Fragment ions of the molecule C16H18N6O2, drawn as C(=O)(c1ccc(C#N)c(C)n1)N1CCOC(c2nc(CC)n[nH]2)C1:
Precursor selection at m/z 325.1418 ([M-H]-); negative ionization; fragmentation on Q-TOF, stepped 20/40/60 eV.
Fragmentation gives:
LARGE	325.1420,117.0459,161.0358
MEDIUM	138.0675,110.0725,297.1472,267.1363
SMALL	131.0616,95.0492,136.0516,163.0983,226.1102
CCS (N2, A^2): 178.1
